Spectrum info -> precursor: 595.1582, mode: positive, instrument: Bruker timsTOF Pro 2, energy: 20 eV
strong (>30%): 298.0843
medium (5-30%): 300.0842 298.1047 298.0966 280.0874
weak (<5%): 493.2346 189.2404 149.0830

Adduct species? [2M+H]+. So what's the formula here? C14H16ClNO4. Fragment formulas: 298.0843 C14H17ClNO4+.
